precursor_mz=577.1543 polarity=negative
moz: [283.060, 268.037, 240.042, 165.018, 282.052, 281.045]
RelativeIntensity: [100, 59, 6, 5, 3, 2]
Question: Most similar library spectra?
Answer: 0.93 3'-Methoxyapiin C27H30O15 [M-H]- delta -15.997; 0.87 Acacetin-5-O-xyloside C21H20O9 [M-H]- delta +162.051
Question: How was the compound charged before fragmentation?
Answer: [M-H]-
Question: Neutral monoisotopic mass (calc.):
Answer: 578.1636
Question: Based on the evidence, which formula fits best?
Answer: C27H30O14
Question: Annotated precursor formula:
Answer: C27H29O14-
Question: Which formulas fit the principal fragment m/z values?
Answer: 283.060 C16H11O5-, 282.052 C16H10O5-, 268.037 C15H8O5-, 240.042 C14H8O4-
Question: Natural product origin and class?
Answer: Shikimates and Phenylpropanoids / Flavonoids
Question: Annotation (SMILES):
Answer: COc1cc(OC2OC(COC3OCC(O)C(O)C3O)C(O)C(O)C2O)c2c(=O)cc(-c3ccc(O)cc3)oc2c1
Question: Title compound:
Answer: Yuankanin
Question: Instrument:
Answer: Orbitrap ID-X
Question: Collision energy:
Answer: NCE 60
